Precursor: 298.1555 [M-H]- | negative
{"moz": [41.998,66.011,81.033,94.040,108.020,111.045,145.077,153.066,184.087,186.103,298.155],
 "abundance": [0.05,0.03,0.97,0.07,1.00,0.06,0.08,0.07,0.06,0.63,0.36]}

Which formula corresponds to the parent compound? C17H21N3O2. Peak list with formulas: 186.103 C11H12N3-; 184.087 C11H10N3-; 111.045 C6H7O2-; 108.020 C4H2N3O-; 94.040 C4H4N3-; 81.033 C3H3N3-; 66.011 C4H2O-; 41.998 CNO-. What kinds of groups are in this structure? amide; benzene ring; pyrazole. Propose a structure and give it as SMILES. Cc1cccc(Cn2nccc2NC(=O)C2CCOCC2)c1. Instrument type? Orbitrap ID-X. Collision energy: NCE 45%.
